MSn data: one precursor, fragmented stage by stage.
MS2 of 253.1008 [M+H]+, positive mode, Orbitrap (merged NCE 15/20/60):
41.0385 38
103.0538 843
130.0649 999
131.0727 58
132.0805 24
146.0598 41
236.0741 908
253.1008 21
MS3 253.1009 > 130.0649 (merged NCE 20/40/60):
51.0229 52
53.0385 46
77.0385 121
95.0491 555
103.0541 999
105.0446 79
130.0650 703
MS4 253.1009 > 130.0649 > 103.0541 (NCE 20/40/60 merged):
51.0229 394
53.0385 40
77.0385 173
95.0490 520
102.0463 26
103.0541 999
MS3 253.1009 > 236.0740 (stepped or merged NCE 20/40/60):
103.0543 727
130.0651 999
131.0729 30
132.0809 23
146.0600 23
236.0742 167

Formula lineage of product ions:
C12H17N2O2S+ -(C3H9NO2S)-> C9H8N+ -(CHN)-> C8H7+
C12H17N2O2S+ -(H3N)-> C12H14NO2S+
formula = C12H16N2O2S
smiles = NC1c2ccccc2CC1NS(=O)(=O)C1CC1
